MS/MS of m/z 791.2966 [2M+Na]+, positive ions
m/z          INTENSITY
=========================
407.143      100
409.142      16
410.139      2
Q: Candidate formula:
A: C18H28N2O3S2
Q: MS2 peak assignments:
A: 407.143 C18H28N2NaO3S2+
Q: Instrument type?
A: Bruker timsTOF Pro 2
Q: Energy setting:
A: 60 eV
Q: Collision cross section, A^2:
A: 287.1
